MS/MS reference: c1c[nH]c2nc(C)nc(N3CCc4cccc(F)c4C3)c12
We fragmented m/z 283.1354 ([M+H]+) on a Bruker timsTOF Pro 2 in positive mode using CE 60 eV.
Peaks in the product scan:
MZ	rel_int	Annotation
93.045	100
161.083	67	C8H9N4+
132.057	52	C7H6N3+
120.056	41	C6H6N3+
115.055	32	C9H7+
133.046	22	C9H6F+
109.046	19	C7H6F+
92.038	19
Ion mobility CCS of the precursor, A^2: 164.8
